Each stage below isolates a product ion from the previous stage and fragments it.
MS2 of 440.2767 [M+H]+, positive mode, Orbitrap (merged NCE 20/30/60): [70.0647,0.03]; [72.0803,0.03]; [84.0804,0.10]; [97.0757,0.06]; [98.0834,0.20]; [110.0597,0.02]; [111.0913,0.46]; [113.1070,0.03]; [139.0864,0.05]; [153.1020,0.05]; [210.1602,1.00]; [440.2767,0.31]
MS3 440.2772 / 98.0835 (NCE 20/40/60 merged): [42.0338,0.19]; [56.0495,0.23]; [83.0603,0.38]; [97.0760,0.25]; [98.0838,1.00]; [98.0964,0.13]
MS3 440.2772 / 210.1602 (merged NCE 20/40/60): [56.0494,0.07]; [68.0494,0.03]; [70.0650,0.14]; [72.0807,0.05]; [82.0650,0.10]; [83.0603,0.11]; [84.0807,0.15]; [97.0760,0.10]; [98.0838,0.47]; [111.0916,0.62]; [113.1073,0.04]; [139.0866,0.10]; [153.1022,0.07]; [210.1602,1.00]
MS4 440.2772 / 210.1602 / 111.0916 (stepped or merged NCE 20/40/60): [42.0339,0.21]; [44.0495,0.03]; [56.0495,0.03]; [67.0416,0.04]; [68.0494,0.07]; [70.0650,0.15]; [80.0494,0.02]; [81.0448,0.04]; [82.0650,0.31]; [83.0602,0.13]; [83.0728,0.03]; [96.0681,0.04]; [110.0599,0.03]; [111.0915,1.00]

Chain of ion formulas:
C23H34N7O2+, minus C18H24N5O2 gives C5H10N2+
C23H34N7O2+, minus C12H14N4O gives C11H20N3O+, minus C5H9NO gives C6H11N2+
What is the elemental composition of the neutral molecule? C23H33N7O2
2D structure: O=C(CN1CCN(Cc2nc(-c3ccc(N4CCCCC4)nc3)no2)CC1)N1CCCC1
